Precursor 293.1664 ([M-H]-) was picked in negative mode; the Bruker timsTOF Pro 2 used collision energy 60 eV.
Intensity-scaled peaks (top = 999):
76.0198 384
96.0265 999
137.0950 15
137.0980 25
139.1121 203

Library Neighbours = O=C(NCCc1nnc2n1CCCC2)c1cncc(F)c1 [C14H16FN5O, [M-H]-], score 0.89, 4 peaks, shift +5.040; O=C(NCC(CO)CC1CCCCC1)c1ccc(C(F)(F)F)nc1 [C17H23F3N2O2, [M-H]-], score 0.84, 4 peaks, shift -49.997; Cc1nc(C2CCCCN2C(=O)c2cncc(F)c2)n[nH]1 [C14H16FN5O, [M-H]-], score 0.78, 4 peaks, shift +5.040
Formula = C16H23FN2O2
Groups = amide; alcohol; pyridine; aryl fluoride
Smiles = O=C(NCC(CO)CC1CCCCC1)c1cncc(F)c1
Name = N-[2-(cyclohexylmethyl)-3-hydroxypropyl]-5-fluoropyridine-3-carboxamide
